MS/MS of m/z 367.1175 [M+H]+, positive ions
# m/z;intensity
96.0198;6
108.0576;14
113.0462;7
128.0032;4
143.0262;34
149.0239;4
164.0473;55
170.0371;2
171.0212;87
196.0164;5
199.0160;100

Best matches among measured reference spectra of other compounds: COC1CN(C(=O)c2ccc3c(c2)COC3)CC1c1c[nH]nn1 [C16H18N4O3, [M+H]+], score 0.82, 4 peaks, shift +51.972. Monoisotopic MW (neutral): 366.1095. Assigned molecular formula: C16H19ClN4O4. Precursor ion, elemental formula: C16H20ClN4O4+. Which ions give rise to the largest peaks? 199.0160 C9H8ClO3+; 171.0212 C8H8ClO2+; 143.0262 C7H8ClO+; 113.0462 C3H5N4O+; 96.0198 C3H2N3O+. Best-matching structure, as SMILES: COc1ccc(C(NC(=O)c2ncn(C(C)(C)C)n2)C(=O)O)cc1Cl. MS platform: Bruker timsTOF Pro 2. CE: 40 eV. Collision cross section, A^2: 196.1.
